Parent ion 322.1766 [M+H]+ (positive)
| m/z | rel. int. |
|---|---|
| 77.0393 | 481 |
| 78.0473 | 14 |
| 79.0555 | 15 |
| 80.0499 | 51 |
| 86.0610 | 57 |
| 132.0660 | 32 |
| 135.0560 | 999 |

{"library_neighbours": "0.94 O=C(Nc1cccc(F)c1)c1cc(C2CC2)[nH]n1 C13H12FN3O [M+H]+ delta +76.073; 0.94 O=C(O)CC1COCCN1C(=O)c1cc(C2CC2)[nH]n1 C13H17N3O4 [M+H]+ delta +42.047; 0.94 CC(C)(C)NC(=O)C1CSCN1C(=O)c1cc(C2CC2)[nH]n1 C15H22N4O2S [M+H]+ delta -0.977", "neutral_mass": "321.1689", "formula": "C16H23N3O4", "fragments": "135.0560 C7H7N2O+, 132.0660 C5H10NO3+, 86.0610 C4H8NO+", "smiles": "CC(C)(C)n1nc(C(=O)N2CCOC(C(=O)O)C2)cc1C1CC1", "instrument": "Bruker timsTOF Pro 2", "collision_energy": "60 eV", "ccs": "174.6"}
